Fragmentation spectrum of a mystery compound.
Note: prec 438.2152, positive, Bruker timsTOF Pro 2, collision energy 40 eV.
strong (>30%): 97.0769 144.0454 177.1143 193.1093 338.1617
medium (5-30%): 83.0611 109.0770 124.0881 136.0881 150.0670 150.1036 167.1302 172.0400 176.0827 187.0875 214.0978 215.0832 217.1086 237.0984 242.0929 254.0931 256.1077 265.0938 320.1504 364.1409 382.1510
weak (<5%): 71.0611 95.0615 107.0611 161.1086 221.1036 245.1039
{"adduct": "[M+H]+", "formula": "C23H27N5O4", "smiles": "Cn1ccnc1C1CN(C(=O)OC(C)(C)C)CCN1C(=O)c1cc(-c2ccccc2)no1"}
